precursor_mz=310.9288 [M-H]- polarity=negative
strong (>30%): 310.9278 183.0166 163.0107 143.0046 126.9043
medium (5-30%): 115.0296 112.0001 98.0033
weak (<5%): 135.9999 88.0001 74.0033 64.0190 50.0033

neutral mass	311.9371
formula	C8H4F3IN2
fragments	183.0166 C8H2F3N2-; 163.0107 C8HF2N2-; 126.9043 I-
diagnostic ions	126.9043 = iodide
groups	benzene ring; pyrazole; trifluoromethyl
smiles	[nH]1nc2cc(C(F)(F)F)ccc2c1I
instrument	Orbitrap ID-X, MSn scans merged into one pseudo-MS2
collision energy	stepped or merged NCE 20/40/45/60
